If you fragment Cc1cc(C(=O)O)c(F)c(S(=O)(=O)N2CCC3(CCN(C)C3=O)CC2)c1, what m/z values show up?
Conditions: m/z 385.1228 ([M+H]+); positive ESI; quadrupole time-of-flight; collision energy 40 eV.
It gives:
96.0808 <8>[C6H10N+] 106.0647 <9>[C7H8N+] 109.0447 <9>[C7H6F+] 112.0759 <71>[C6H10NO+] 119.0495 <13>[C8H7O+] 125.0824 <7>[C7H11NO+] 126.0917 <12>[C7H12NO+] 135.0445 <9>[C8H7O2+] 137.0400 <100>[C8H6FO+] 139.0868 <11>[C7H11N2O+]
140.0940 <27>[C7H12N2O+] 151.0877 <12> 153.0355 <32>[C8H6FO2+] 166.1105 <35>[C9H14N2O+] 167.1179 <27>[C9H15N2O+] 183.0112 <12>[C8H7O3S+] 185.0083 <8>[C8H6FO2S+] 201.0013 <9>[C8H6FO3S+] 347.0999 <10> 347.1093 <15>
